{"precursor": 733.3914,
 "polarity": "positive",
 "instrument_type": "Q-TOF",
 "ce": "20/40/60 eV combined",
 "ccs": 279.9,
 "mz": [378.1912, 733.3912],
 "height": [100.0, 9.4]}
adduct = [2M+Na]+
formula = C19H25N5O2
precursor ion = C38H50N10NaO4+
